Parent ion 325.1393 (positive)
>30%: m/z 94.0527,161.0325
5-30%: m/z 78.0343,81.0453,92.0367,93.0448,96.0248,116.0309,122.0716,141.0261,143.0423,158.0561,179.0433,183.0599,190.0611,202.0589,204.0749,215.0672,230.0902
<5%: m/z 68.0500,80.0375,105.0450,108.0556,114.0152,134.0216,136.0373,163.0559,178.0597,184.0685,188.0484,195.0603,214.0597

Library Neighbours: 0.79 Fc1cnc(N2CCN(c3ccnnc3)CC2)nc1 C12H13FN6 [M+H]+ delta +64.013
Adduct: [M+H]+
Formula: C14H15F3N6
Precursor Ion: C14H16F3N6+
Smiles: Cc1cc(C(F)(F)F)nc(N2CCN(c3ccnnc3)CC2)n1
Instrument: Bruker timsTOF Pro 2
Collision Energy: 60 eV
Ccs: 177.9
